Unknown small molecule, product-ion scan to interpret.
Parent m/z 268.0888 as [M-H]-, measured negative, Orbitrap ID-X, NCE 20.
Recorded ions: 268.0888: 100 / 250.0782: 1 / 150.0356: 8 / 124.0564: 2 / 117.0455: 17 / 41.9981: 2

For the [M-H]- case the neutral comes to 268.0888 + 1.0073 = 269.0961 Da.
The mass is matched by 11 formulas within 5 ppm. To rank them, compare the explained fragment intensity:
C15H12FN3O -1.4 ppm, 100%
C18H11N3 +2.9 ppm, 83%
C8H9F2N9 +4.4 ppm, 62%
C8H20N3O3PS -0.8 ppm, 44%
Peak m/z 41.9981 is consistent with CNO-, a subformula of C15H12FN3O but not of C18H11N3.
With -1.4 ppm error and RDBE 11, C15H12FN3O fits the fragments better than the alternatives.
The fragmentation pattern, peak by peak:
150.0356 C8H5FNO-, loss of C7H6N2
117.0455 C7H5N2-, loss of C8H6FNO
Rough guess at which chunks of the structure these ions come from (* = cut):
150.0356 *C(=O)Nc1ccc(F)cc1C
117.0455 *c1ccc2nccn2c1
Taken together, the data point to Cc1cc(F)ccc1NC(=O)c1ccc2nccn2c1 (C15H12FN3O).
Other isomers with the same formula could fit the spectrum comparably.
